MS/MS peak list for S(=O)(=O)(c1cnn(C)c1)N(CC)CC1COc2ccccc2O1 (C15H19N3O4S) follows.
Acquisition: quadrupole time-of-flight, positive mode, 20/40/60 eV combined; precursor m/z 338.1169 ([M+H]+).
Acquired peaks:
strong (>30%): 145.007 [C4H5N2O2S+] 192.103 [C11H14NO2+]
medium (5-30%): 120.045 121.029 [C7H5O2+] 136.052 148.052 [C4H10N3OS+] 162.092 [C10H12NO+] 202.065 338.118 [C15H20N3O4S+]
weak (<5%): 81.045 [C4H5N2+] 84.081 [C5H10N+] 97.040 119.050 [C8H7O+] 134.061 [C8H8NO+] 135.044 [C8H7O2+] 149.060 [C9H9O2+]
